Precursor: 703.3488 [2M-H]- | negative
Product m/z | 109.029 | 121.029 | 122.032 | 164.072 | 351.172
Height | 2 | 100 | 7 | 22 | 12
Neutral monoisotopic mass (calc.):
352.1787
Predicted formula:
C21H24N2O3
Fragment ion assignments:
351.172 C21H23N2O3-; 164.072 C9H10NO2-; 121.029 C7H5O2-
What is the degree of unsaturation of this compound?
11
Which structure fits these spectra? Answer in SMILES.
CC1(CNC(=O)N2CCOc3cc(O)ccc3C2)Cc2ccccc2C1
Instrument:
Bruker timsTOF Pro 2
Collision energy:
60 eV
CCS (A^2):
261.1
